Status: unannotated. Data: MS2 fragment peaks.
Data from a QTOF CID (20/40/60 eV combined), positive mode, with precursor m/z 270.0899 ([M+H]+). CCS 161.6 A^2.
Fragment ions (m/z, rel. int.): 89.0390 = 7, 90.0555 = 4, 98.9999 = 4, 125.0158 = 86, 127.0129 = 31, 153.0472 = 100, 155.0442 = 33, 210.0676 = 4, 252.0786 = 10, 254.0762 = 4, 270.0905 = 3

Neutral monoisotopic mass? 269.0819. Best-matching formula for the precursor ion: C13H17ClNO3+. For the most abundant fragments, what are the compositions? 252.0786 C13H15ClNO2+, 210.0676 C11H13ClNO+, 153.0472 C9H10Cl+, 125.0158 C7H6Cl+, 90.0555 C3H8NO2+. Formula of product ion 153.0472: C9H10Cl+. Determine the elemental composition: C13H16ClNO3. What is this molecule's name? 3-[2-(3-chlorophenyl)-2-methylpropanamido]propanoic acid. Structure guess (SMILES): CC(C)(C(=O)NCCC(=O)O)c1cccc(Cl)c1.
